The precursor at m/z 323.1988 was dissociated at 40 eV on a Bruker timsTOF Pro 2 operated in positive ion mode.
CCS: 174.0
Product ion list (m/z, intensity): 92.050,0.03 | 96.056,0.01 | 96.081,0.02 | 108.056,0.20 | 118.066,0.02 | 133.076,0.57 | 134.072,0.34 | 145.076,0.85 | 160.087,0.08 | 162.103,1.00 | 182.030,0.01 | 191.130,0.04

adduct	[M+H]+
formula	C18H22N6
smiles	c1ccnc(N2CCCC(NCc3nc4ccccc4n3C)C2)n1
name	N-[(1-methyl-1H-1,3-benzodiazol-2-yl)methyl]-1-(pyrimidin-2-yl)piperidin-3-amine
